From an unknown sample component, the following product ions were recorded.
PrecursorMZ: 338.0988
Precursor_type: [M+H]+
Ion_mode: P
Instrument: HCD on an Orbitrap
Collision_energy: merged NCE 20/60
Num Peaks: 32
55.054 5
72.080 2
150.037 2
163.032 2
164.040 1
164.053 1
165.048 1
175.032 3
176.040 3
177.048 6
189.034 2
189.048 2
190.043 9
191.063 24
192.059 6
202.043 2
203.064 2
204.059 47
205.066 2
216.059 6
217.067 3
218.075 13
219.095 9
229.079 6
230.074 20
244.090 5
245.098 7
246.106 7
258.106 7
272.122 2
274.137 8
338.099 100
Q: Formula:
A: C15H19N3O2S2
Q: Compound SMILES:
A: CC1(C)CN(c2ncnc3sc4c(c23)CCC4)CCS1(=O)=O
